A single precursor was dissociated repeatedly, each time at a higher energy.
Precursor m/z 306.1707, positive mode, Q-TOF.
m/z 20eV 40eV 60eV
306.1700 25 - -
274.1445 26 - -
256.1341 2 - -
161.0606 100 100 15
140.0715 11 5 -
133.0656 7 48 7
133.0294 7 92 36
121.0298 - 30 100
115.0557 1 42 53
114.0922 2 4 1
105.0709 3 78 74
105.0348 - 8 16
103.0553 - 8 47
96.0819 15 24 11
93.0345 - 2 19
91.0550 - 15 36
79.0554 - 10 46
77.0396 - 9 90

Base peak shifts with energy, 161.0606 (C10H9O2+) first, then 121.0298 (C7H5O2+) at the top of the ramp.
What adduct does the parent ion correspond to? [M+H]+. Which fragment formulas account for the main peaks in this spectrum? 274.1445 C16H20NO3+, 161.0606 C10H9O2+, 140.0715 C7H10NO2+, 133.0656 C9H9O+, 133.0294 C8H5O2+, 121.0298 C7H5O2+, 115.0557 C9H7+, 105.0709 C8H9+. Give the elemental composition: C17H23NO4. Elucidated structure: C=CCOc1ccccc1C(=O)N1CCC(CO)(OC)CC1.
